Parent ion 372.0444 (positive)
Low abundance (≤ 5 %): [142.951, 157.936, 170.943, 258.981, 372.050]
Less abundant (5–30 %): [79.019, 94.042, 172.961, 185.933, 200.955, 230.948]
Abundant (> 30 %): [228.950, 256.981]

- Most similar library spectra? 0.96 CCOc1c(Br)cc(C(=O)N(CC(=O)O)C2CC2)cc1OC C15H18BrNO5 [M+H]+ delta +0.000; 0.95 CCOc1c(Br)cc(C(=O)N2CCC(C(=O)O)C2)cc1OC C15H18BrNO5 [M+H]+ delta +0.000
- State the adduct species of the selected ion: [M+H]+
- Which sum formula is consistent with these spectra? C15H18BrNO5
- What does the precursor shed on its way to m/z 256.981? C5H9NO2
- Contained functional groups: carboxylic acid; amide; methoxy; benzene ring; pyrrolidine; aryl bromide
- Annotation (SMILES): CCOc1c(Br)cc(C(=O)N2CCCC2C(=O)O)cc1OC
- Instrument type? Bruker timsTOF Pro 2
- Energy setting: stepped 20/40/60 eV
- Collision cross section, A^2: 178.6
